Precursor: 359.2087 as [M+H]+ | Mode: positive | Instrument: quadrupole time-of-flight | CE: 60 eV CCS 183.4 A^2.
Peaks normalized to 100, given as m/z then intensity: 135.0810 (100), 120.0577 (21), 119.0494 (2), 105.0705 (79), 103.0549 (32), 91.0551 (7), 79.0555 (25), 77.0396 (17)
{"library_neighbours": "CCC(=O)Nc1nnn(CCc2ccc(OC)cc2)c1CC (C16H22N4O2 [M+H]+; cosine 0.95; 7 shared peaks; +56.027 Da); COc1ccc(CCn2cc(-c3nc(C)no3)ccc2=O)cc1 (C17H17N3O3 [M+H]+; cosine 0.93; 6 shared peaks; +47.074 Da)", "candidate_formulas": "C18H34Cl2F2 (+2.4 ppm), C19H26N4O3 (+2.6 ppm), C17H28F2N4S (+3.2 ppm); 43 CHNOPSFCl formulas within 10 ppm", "formula": "C19H26N4O3", "fragments": "135.0810 C9H11O+, 105.0705 C8H9+, 103.0549 C8H7+", "rdbe": "9", "smiles": "COc1ccc(CCN2CCN(C(=O)NCc3cc(C)on3)CC2)cc1"}
